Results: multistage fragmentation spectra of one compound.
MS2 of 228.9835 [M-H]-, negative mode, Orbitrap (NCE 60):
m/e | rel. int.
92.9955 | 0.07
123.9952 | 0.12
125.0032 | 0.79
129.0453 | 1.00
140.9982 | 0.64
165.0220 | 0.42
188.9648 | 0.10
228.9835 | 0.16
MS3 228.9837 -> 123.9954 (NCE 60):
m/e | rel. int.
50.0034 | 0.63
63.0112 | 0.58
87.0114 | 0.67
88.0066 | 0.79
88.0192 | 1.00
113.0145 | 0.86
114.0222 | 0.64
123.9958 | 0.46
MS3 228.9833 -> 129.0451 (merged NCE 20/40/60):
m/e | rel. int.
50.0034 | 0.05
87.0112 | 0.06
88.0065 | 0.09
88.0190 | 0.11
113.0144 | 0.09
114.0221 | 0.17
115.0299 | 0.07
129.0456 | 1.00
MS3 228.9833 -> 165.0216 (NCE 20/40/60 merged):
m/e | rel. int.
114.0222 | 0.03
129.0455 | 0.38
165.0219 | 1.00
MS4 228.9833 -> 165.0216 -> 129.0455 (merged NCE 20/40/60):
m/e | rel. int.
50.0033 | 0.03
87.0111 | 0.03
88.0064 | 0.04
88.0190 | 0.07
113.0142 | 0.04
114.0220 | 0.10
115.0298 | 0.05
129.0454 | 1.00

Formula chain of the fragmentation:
C8H6ClN2O2S- -(C2H3NO2S)-> C6H3ClN-
C8H6ClN2O2S- -(ClHO2S)-> C8H5N2-
C8H6ClN2O2S- -(O2S)-> C8H6ClN2- -(ClH)-> C8H5N2-
Suggest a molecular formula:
C8H7ClN2O2S
Class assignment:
Benzothiadiazines
Propose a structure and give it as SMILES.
CC1=NS(=O)(=O)c2cc(Cl)ccc2N1
Identify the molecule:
diazoxide
